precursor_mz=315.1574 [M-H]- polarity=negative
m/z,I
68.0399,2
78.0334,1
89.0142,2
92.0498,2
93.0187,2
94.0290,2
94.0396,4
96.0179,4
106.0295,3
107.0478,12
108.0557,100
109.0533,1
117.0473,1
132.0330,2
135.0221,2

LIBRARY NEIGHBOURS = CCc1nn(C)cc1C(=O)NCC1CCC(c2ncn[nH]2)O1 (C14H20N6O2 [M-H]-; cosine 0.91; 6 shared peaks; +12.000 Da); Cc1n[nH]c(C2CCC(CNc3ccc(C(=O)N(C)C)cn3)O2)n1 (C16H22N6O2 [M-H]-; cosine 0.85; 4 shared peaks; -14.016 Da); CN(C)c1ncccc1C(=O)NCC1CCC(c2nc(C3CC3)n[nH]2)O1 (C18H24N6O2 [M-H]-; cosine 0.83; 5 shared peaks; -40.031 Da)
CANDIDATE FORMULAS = C15H20N6O2 (-0.3 ppm), C10H23F3N6S (-3.2 ppm), C9H26Cl2N8 (-3.4 ppm), C13H25N4O3P (-5.5 ppm), C14H25ClN4O2 (-6.1 ppm); 31 CHNOPSFCl formulas within 10 ppm
FORMULA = C15H20N6O2
FRAGMENTS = 108.0557 C5H6N3-, 94.0396 C4H4N3-
SMILES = CN(C)c1ccncc1C(=O)NCC1CCC(c2ncn[nH]2)O1
INSTRUMENT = Bruker timsTOF Pro 2
COLLISION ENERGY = 60 eV
CCS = 191.7
